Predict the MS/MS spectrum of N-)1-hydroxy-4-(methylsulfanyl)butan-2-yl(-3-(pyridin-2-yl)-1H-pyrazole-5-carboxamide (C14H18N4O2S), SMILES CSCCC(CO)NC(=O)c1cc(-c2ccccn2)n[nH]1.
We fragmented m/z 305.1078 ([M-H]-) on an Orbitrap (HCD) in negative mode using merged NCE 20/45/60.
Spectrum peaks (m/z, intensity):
major, over 30% | 144.0560 [C8H6N3-] / 305.1077 [C14H17N4O2S-]
moderate, 5 to 30% | 41.9980 [CNO-] / 46.9955 [CH3S-]
minor, up to 5% | 40.0188 [C2H2N-] / 227.0936 [C12H11N4O-] / 239.0927 [C13H11N4O-] / 257.1041 [C13H13N4O2-]
